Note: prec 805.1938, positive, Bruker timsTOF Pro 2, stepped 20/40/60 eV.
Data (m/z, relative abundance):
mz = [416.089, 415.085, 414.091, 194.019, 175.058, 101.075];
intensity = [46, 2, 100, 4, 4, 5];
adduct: [2M+Na]+
neutral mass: 391.1008
precursor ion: C34H44Br2N10NaO2+
fragments: 175.058 C6H8N4NaO+
formula: C17H22BrN5O
rdbe: 9
groups: urea; benzene ring; aryl bromide
smiles: CC(Cn1cncn1)NC(=O)NC1CCCCc2cc(Br)ccc21
